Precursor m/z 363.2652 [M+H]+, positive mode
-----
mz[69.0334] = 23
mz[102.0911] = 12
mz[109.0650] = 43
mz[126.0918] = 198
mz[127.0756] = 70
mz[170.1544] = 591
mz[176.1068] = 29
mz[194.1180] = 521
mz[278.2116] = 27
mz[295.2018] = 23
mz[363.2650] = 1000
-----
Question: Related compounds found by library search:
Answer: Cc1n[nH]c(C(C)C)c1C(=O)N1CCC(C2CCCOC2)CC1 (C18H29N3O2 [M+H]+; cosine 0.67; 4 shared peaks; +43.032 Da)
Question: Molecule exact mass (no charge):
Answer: 362.2569
Question: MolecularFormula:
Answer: C21H34N2O3
Question: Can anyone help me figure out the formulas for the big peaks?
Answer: 194.1180 C11H16NO2+; 170.1544 C10H20NO+; 126.0918 C7H12NO+; 109.0650 C7H9O+
Question: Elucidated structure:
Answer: O=C(NC1CCC(C(=O)N(CC2CCCO2)C2CCCC2)CC1)C1CC1
Question: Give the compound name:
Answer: N-cyclopentyl-4-cyclopropaneamido-N-[(oxolan-2-yl)methyl]cyclohexane-1-carboxamide
Question: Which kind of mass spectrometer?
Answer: Bruker timsTOF Pro 2
Question: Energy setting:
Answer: 20 eV
Question: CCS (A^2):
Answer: 192.7
